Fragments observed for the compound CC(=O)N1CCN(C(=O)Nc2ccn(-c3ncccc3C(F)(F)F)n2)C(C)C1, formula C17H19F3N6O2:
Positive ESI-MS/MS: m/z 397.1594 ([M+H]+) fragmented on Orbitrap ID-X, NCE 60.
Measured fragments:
| mass/charge | Rel. Int. |
| ----- | ----- |
| 42.0339 | 4 |
| 44.0496 | 3 |
| 58.0652 | 9 |
| 70.0288 | 4 |
| 71.0604 | 26 |
| 82.0651 | 4 |
| 84.0808 | 29 |
| 86.0601 | 13 |
| 101.1074 | 33 |
| 126.0915 | 15 |
| 127.0866 | 100 |
| 180.0371 | 4 |
| 187.0418 | 4 |
| 207.0481 | 8 |
| 215.0368 | 15 |
| 235.0430 | 75 |
